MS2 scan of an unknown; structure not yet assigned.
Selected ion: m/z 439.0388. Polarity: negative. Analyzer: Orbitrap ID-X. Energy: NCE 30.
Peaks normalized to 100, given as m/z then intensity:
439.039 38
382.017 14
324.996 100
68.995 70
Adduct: [M-H]-
Formula: C16H11ClF6N4O2
Smiles: FC(F)(F)C1(C(F)(F)F)N=C(c2ccc(Cl)cc2)Nc2c1c(=O)n(C)c(=O)n2C
